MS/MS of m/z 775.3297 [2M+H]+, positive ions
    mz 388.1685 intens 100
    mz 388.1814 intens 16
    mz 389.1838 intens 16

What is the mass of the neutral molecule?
387.1617
So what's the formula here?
C20H25N3O3S
Instrument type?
Bruker timsTOF Pro 2
Collision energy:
20 eV
Collision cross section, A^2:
282.8
